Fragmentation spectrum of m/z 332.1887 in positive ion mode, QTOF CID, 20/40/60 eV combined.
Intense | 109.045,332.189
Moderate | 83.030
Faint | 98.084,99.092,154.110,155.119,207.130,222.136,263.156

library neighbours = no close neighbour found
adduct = [M+H]+
formula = C17H22FN5O
fragments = 109.045 C7H6F+
diagnostic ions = 109.045 = fluorobenzyl
smiles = C(C)(C(=O)N1CCCN(Cc2ccc(F)cc2)CC1)n1cncn1
